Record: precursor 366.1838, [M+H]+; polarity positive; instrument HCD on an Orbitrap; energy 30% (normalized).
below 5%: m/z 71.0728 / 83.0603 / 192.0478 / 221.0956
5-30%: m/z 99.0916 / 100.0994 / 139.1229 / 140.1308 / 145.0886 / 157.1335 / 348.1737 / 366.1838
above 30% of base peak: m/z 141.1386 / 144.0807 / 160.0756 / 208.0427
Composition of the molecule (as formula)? C18H27N3O3S. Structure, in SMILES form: Cc1c(S(=O)(=O)N2CCN(CC(C)(C)O)CC2)c2ccccc2n1C.
